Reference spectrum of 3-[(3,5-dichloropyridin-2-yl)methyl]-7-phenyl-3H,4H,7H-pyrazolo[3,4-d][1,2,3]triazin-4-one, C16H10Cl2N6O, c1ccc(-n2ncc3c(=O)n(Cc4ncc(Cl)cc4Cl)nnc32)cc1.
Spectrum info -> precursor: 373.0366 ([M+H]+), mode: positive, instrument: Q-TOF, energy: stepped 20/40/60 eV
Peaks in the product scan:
s, >30%:
123.9952, 159.9720, 171.0556
m, 5-30%:
77.0391, 113.0391, 116.0502, 125.0028, 132.9611, 141.0442, 169.0402, 373.0371
w, <5%:
114.0362, 143.0605, 293.0354, 302.0250
CCS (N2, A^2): 183.8
